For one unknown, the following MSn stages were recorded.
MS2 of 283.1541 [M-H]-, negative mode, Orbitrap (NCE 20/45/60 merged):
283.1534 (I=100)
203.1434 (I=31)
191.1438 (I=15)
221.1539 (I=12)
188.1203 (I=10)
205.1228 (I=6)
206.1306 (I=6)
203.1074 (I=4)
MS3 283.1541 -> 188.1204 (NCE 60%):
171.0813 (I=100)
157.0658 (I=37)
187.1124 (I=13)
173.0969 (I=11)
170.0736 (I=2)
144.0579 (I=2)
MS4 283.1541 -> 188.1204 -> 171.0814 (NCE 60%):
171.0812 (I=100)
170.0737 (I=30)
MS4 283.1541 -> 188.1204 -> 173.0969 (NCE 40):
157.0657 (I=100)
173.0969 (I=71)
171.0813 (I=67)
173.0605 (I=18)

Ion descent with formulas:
C15H23O5- -(C2H7O4)-> C13H16O- -(CH5)-> C12H11O-
C15H23O5- -(C2H7O4)-> C13H16O- -(CH3)-> C12H13O-
1. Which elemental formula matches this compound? C15H24O5
2. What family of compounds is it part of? Alpha hydroxy acids and derivatives
3. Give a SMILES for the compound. C1=C(CO)C(O)(C(=O)O)C2(C)CCCC(C)(C)C2C1O
